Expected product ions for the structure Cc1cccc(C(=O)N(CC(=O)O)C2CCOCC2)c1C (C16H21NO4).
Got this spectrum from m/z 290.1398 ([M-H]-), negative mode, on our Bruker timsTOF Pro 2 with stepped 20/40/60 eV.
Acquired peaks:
105.0713=0.363 <C8H9->,145.0654=0.025 <C10H9O->,147.0815=0.039 <C10H11O->,161.0841=0.162,161.0876=0.050,162.0919=0.599 <C10H12NO->,198.1282=0.030 <C14H16N->,216.1385=0.137 <C14H18NO->,218.1567=0.026 <C14H20NO->,230.1176=0.052 <C14H16NO2->,246.1503=1.000 <C15H20NO2->,290.1401=0.977 <C16H20NO4->
CCS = 173.9
